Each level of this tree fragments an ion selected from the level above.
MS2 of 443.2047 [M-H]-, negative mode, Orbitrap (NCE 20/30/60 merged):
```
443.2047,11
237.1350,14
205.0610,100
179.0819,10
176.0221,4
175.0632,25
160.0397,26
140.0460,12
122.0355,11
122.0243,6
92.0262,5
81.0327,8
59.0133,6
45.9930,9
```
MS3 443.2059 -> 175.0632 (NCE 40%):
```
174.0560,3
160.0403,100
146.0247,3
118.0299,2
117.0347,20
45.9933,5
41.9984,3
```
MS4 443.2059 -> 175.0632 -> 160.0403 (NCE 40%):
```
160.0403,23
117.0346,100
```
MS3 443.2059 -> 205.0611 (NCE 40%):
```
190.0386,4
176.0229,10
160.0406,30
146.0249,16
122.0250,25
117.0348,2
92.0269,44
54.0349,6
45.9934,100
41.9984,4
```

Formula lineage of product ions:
C21H27N6O5- -(C13H20N2O4)-> C8H7N4O- -(CH3)-> C7H4N4O-
C21H27N6O5- -(C11H18N4O2)-> C10H9N2O3-
Formula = C21H28N6O5
Smiles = CCC(NC(=O)Nc1cnn(CC(=O)N2CC(C)OC(C)C2)c1)c1cccc([N+](=O)[O-])c1
